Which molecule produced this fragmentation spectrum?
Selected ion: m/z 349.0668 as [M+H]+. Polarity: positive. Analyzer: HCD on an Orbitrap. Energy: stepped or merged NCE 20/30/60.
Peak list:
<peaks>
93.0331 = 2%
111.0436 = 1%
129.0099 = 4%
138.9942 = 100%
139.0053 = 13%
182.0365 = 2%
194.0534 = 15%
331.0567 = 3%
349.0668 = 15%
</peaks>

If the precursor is [M+H]+, then M = 349.0668 - 1.0073 = 348.0595 Da.
Q: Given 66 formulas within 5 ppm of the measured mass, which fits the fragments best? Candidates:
C11H8F4N6O3 +0.4 ppm, 100%
C10H9N10O3P -0.4 ppm, 100%
C13H12ClF3N4O2 -1.6 ppm, 100%
C11H8F4N6O3 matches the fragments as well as C13H12ClF3N4O2; still, the formula is C13H12ClF3N4O2 (-1.6 ppm, RDBE 8).
Top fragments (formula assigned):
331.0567 C13H11ClF3N4O+, loss of water (H2O)
194.0534 C6H7F3N3O+, loss of C7H6ClNO
138.9942 C7H4ClO+, loss of C6H9F3N4O
Putative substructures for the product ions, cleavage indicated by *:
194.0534 *CCn1nc(C(F)(F)F)n(C)c1=O
138.9942 *C(=O)c1ccccc1Cl
Annotation: Cn1c(C(F)(F)F)nn(CCNC(=O)c2ccccc2Cl)c1=O, C13H12ClF3N4O2
